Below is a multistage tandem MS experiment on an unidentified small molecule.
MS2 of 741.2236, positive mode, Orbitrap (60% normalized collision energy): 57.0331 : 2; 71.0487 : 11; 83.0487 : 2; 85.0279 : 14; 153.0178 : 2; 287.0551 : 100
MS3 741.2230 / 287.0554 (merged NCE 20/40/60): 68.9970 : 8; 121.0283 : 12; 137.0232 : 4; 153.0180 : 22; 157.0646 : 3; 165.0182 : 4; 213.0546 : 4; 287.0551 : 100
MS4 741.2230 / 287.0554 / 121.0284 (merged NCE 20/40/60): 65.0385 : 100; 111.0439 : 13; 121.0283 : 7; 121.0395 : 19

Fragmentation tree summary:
C33H41O19+, minus C18H30O13 gives C15H11O6+, minus C8H6O4 gives C7H5O2+
Q: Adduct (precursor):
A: [M+H]+
Q: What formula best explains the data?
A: C33H40O19
Q: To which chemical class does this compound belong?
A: Flavonoids / Flavonoid glycosides
Q: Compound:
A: Clitorin
Q: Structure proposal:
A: CC1OC(OCC2OC(Oc3c(-c4ccc(O)cc4)oc4cc(O)cc(O)c4c3=O)C(OC3OC(C)C(O)C(O)C3O)C(O)C2O)C(O)C(O)C1O
